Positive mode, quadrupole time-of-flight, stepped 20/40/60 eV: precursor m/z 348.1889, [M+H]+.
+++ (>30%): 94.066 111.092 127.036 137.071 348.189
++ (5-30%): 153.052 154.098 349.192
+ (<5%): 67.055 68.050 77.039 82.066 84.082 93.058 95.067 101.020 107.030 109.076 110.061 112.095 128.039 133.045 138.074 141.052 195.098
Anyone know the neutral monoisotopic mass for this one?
347.1809
Give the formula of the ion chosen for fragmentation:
C19H24F2N3O+
State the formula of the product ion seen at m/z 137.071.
C7H9N2O+
What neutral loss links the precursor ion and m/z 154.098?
C12H12F2
Neutral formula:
C19H23F2N3O
Present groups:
nitrile; urea; benzene ring; piperidine; aryl fluoride
Exam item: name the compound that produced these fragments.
4-cyano-N-{[1-(2,6-difluorophenyl)cyclopentyl]methyl}piperidine-1-carboxamide
Translate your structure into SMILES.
N#CC1CCN(C(=O)NCC2(c3c(F)cccc3F)CCCC2)CC1
